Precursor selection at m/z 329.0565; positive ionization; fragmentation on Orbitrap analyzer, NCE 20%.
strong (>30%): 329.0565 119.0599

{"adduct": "[M+H]+", "formula": "C14H11F3N2O2S", "fragments": "119.0599 C7H7N2+", "groups": "sulfonamide, benzene ring, pyridine, trifluoromethyl", "smiles": "O=S(=O)(c1ccc(C(F)(F)F)cc1)N1Cc2cccnc2C1"}
